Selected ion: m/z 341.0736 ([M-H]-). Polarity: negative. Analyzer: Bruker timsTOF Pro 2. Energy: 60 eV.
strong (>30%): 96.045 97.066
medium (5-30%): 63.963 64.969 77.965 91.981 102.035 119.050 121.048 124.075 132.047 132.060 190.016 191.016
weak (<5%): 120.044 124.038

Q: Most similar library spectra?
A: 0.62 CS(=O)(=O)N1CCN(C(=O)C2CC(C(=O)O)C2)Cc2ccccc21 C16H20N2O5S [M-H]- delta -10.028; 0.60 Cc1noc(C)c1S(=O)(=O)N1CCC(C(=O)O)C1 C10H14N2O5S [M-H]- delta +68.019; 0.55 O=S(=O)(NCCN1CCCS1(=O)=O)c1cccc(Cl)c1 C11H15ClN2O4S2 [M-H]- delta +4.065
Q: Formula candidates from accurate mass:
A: C15H19ClN2O3S (+1.1 ppm), C14H19N2O4PS (+1.6 ppm), C10H13F3N4O6 (+6.3 ppm); 103 CHNOPSFCl formulas within 10 ppm
Q: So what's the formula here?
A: C15H19ClN2O3S
Q: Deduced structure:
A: C1(NC(=O)C2CCC2)CN(S(=O)(=O)c2c(C)cccc2Cl)C1
